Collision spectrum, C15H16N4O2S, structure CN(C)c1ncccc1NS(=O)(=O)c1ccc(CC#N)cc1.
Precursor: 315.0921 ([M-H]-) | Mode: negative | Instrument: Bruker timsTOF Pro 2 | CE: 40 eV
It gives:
big peaks [over 30%]:
116.051 [C8H6N-]	180.012 [C8H6NO2S-]	315.092 [C15H15N4O2S-]
mid-size peaks [5 to 30%]:
121.065	136.088 [C7H10N3-]	220.075	235.098
small peaks [up to 5%]:
118.042 [C6H4N3-]	132.046	299.058 [C14H11N4O2S-]
